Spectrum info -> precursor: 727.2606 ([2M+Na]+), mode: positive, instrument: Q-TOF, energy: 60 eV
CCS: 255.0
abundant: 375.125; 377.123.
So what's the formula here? C18H22ClFN2O2. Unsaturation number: 8.
